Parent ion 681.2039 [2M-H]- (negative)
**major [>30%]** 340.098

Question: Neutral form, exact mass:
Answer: 341.1059
Question: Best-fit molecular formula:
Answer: C15H15N7OS
Question: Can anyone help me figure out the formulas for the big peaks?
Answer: 340.098 C15H14N7OS-
Question: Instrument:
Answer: Bruker timsTOF Pro 2
Question: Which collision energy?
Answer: 20 eV
Question: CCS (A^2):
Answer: 274.1
